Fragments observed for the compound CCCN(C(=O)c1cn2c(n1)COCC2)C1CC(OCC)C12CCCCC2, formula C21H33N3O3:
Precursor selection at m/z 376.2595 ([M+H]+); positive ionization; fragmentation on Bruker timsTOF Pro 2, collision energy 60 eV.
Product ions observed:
**30-100%** 151.0508 [C7H7N2O2+]
**5-30%** 77.0389 [C6H5+]	79.0545 [C6H7+]	91.0544 [C7H7+]	93.0702 [C7H9+]	107.0243 [C5H3N2O+]
**0-5%** 95.0859 [C7H11+]
CCS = 195.1
